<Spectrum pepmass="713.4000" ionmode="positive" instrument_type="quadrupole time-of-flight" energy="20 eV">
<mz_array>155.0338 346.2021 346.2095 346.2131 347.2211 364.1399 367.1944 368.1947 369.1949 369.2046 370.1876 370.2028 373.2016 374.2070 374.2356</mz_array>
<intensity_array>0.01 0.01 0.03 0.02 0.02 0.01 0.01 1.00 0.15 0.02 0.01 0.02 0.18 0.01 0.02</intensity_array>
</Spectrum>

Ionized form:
[2M+Na]+
Elemental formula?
C19H27N3O3
For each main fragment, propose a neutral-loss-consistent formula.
368.1947 C19H27N3NaO3+
